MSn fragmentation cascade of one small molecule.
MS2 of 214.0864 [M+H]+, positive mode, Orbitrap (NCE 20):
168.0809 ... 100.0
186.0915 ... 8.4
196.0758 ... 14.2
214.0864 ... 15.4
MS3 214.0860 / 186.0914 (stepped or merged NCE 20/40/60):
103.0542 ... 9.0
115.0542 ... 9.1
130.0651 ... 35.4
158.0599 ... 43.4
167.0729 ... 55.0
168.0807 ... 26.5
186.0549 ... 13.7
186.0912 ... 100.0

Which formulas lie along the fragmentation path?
C13H12NO2+, minus CO gives C12H12NO+
What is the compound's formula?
C13H11NO2
Name:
3-Cyclopropylquinoline-2-carboxylic acid
Annotated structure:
O=C(O)c1nc2ccccc2cc1C1CC1
